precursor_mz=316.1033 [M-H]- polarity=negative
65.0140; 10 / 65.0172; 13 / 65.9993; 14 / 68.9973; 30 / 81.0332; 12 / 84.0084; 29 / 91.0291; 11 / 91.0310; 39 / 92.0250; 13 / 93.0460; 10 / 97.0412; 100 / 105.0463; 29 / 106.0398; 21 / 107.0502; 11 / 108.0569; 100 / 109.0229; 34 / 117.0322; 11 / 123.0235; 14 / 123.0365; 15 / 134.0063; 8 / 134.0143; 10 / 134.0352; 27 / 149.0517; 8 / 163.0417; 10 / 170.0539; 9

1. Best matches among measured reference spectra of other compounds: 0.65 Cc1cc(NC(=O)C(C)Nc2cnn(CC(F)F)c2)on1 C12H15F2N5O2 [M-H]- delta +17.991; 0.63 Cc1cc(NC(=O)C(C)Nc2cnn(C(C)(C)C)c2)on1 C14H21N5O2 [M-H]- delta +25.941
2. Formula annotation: C12H14F3N5O2
3. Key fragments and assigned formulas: 108.0569 C5H6N3-, 105.0463 C6H5N2-, 97.0412 C4H5N2O-
4. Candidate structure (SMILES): Cc1cc(NC(=O)C(C)Nc2cnn(CC(F)(F)F)c2)on1
5. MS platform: Bruker timsTOF Pro 2
6. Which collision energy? 60 eV
7. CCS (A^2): 174.0
